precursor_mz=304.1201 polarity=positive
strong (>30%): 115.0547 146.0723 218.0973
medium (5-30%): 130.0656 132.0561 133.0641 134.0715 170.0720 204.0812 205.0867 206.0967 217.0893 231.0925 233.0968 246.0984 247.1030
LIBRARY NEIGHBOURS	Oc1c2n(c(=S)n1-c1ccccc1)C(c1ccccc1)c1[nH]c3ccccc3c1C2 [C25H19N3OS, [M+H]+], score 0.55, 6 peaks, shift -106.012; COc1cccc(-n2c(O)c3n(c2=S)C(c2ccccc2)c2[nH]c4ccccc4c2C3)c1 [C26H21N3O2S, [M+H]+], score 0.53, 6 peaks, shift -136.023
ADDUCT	[M+H]+
FORMULA	C17H13N5O
SMILES	O=C1CCC2(c3ccccc3)N1c1ccccc1-c1nnnn12
INSTRUMENT	Bruker timsTOF Pro 2
COLLISION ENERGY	40 eV
